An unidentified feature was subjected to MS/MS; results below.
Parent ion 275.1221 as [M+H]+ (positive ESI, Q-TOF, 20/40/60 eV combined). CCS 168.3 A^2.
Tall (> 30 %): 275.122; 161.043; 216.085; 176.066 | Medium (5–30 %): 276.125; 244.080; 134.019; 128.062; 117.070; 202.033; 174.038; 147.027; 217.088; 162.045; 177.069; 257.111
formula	C15H18N2OS
smiles	CNC(=O)Cc1nc(-c2ccc(C(C)C)cc2)cs1
